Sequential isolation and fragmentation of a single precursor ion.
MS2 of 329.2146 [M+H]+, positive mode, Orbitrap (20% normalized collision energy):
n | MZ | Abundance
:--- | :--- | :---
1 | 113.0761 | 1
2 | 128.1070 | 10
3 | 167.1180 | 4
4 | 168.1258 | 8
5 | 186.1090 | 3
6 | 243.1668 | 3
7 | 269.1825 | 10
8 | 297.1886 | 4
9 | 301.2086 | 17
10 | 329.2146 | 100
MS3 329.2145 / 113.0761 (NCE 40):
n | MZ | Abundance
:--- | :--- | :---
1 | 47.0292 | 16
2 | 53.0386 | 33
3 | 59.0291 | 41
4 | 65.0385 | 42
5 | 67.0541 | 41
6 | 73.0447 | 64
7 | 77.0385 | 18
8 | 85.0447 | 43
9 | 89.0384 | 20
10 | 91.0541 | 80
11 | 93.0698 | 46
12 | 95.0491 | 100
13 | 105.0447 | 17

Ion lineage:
C16H27F2N4O+, minus C9H17FN4O gives C7H10F+
1. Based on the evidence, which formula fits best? C16H26F2N4O
2. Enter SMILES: COC1CCN(Cc2cn(CCC3CCCC3(F)F)nn2)CC1
